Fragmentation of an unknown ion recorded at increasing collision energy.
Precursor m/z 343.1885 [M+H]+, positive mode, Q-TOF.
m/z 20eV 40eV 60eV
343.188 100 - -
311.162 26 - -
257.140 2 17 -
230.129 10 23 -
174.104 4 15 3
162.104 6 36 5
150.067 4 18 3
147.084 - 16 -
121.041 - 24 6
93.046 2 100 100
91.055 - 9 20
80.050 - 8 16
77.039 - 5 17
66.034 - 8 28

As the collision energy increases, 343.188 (C17H23N6O2+) gives way to 93.046 (C5H5N2+) as the dominant ion.
Question: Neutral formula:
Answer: C17H22N6O2
Question: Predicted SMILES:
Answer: COCc1n[nH]c(C2CN(C(=O)c3cc(C)ncn3)CC2C2CC2)n1
Question: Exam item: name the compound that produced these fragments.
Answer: 4-[(3R,4R)-3-cyclopropyl-4-[3-(methoxymethyl)-1H-1,2,4-triazol-5-yl]pyrrolidine-1-carbonyl]-6-methylpyrimidine
